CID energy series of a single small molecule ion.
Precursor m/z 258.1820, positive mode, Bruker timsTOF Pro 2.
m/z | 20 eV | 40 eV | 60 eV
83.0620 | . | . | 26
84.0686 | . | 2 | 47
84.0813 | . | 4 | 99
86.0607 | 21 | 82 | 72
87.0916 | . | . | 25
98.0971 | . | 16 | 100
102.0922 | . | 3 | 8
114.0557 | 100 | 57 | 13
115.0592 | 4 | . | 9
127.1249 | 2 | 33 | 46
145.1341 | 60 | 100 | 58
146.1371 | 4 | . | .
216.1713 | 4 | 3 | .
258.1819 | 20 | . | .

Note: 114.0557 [C5H8NO2+] is the top peak at low CE, replaced by 98.0971 [C6H12N+] once the energy is high.
Adduct	[M+H]+
Formula	C12H23N3O3
Smiles	CC(=O)N(C)CC(=O)N1CCN(CC(C)O)CC1
